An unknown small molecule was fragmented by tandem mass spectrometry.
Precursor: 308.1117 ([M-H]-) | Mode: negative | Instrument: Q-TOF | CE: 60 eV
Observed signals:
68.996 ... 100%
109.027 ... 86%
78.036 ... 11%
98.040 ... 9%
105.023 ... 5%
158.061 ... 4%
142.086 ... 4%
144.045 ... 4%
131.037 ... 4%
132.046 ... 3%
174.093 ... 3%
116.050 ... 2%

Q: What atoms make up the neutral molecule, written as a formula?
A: C13H18F3NO4
Q: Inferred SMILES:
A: CC1(C(=O)N2CCC(C(=O)O)(C(F)(F)F)C2)CCCOC1
